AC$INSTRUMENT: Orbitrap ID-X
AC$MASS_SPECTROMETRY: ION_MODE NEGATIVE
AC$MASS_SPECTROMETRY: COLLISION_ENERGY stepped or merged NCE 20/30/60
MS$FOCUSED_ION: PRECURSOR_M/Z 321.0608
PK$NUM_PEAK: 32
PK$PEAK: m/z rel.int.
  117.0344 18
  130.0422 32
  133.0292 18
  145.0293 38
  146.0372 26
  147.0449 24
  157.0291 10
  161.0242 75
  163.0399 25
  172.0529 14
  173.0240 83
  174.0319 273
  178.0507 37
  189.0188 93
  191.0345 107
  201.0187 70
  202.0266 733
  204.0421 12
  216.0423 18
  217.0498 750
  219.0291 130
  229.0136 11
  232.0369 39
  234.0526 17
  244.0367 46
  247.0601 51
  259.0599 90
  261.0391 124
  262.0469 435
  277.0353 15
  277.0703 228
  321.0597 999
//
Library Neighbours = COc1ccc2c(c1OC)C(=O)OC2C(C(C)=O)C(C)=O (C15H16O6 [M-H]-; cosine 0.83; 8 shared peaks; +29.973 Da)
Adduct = [M-H]-
Formula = C15H14O8
Fragments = 262.0469 C13H10O6-; 217.0498 C12H9O4-; 202.0266 C11H6O4-
Class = Benzopyrans / 1-benzopyrans
Smiles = c12cc(O)c(O)c(C(=O)OC)c1c(=O)c1c(o2)CC(C)(O)OC1
